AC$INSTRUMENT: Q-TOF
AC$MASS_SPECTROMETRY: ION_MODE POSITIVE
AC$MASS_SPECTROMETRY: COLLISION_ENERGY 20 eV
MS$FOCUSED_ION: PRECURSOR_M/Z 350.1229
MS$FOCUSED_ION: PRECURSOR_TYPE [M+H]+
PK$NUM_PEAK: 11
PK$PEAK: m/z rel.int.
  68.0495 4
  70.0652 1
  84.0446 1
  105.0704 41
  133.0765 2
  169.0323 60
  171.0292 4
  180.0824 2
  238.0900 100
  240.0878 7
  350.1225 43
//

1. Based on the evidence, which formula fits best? C18H20FNO3S
2. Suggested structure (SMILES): CCc1cccc(S(=O)(=O)N2CCC(Oc3ccccc3F)C2)c1
